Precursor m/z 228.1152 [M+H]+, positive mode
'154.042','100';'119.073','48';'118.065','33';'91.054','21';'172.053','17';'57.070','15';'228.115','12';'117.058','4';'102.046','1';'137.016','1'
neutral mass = 227.1077
candidate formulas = C7H15F2N3O3 (-1.0 ppm), C12H18ClNO (+1.0 ppm), C11H18NO2P (+1.8 ppm), C8H19FNO3P (-3.2 ppm), C10H14FN3O2 (+4.0 ppm); 6 CHNOPSFCl formulas within 5 ppm
formula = C12H18ClNO
diagnostic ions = 91.054 = benzyl/tropylium, 57.070 = butyl cation
smiles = c1cccc(C(O)CNC(C)(C)C)c1Cl
name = 2-(tert-butylamino)-1-(2-chlorophenyl)ethanol
instrument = Orbitrap ID-X
collision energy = NCE 20/30/60 merged
